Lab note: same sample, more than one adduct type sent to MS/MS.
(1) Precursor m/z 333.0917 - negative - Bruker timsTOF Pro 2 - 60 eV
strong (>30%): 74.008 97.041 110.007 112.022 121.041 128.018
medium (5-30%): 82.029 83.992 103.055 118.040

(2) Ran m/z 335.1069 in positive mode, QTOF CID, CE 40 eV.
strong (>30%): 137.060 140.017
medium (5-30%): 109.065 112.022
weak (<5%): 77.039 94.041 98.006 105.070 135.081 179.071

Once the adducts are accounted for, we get 334.0990 from 333.0917 as [M-H]-, 334.0996 from 335.1069 as [M+H]+.
1. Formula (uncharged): C16H18N2O4S
2. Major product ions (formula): from the [M+H]+ precursor, 179.071 C10H11O3+, 140.017 C6H6NOS+, 137.060 C8H9O2+, 112.022 C5H6NS+, 109.065 C7H9O+
3. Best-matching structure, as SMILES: COc1ccc(C(CC(=O)O)NC(=O)CCc2nccs2)cc1
